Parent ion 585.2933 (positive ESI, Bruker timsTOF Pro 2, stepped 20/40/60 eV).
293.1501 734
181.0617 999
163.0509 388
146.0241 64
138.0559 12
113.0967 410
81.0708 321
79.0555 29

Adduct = [2M+H]+
Formula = C15H20N2O4
Fragments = 293.1501 C15H21N2O4+; 181.0617 C8H9N2O3+; 163.0509 C8H7N2O2+; 146.0241 C8H4NO2+; 113.0967 C7H13O+; 81.0708 C6H9+
Smiles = COC1CCCCC1OC(=O)c1cccc(NC(N)=O)c1
